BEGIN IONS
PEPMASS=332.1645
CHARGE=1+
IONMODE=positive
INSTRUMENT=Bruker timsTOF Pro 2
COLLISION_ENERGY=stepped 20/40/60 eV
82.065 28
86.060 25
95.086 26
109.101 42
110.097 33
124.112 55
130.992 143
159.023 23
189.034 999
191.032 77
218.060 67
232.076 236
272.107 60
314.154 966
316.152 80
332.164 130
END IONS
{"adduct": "[M+H]+", "neutral_losses": "H2O (water) to 314.154", "formula": "C14H25N3O4S", "smiles": "COCCn1cc(S(=O)(=O)N2CCC(O)CC(C)(C)C2)cn1"}
